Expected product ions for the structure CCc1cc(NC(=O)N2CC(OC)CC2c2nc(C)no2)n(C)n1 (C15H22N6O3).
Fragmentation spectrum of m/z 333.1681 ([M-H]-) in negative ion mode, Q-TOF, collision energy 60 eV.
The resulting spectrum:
109.042 <100> C5H5N2O-; 91.030 <17> C5H3N2-; 169.058 <9>
